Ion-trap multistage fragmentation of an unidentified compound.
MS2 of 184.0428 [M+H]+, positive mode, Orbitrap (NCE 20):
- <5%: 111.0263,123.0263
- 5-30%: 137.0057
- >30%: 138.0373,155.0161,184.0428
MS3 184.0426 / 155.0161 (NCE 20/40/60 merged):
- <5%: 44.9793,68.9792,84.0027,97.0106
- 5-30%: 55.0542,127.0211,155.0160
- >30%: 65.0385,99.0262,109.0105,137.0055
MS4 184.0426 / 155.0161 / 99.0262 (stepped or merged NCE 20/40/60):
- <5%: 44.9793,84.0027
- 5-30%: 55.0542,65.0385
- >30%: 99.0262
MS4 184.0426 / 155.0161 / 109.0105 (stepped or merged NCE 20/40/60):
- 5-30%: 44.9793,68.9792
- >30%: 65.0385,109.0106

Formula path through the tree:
C8H10NO2S+, minus CH3N gives C7H7O2S+, minus C2O2 gives C5H7S+
C8H10NO2S+, minus CH3N gives C7H7O2S+, minus CH2O2 gives C6H5S+
Formula: C8H9NO2S
Smiles: O=C(O)C1NCCc2sccc21
